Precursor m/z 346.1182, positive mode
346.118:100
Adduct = [M+H]+
Formula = C20H15N3O3
Smiles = c1cnc2nc(-c3ccc(NCc4ccc5c(c4)OCO5)cc3)oc2c1
Name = N-(1,3-benzodioxol-5-ylmethyl)-4-([1,3]oxazolo[4,5-b]pyridin-2-yl)aniline
Instrument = Orbitrap ID-X
Collision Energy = 20% (normalized)
